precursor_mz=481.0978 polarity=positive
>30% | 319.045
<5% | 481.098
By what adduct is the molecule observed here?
[M+H]+
Neutral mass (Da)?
480.0904
Possible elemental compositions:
C21H20O13 (+0.3 ppm), C16H27Cl2FN2O7S (+1.1 ppm), C13H15F3N10O5S (+1.2 ppm); 246 CHNOPSFCl formulas within 5 ppm
Suggest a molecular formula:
C21H20O13
What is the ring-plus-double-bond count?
12
Assigned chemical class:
Phenylpropanoids and polyketides > Flavonoids > Flavonoid glycosides
NPClassifier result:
Shikimates and Phenylpropanoids / Flavonoids / Flavonols
Molecular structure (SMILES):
O=c1c(O)c(-c2ccc(O)c(O)c2)oc2cc(OC3OC(CO)C(O)C(O)C3O)c(O)c(O)c12
What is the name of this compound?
Quercetagitrin
Most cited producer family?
Asteraceae
MS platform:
Orbitrap ID-X
Energy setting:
15% (normalized)
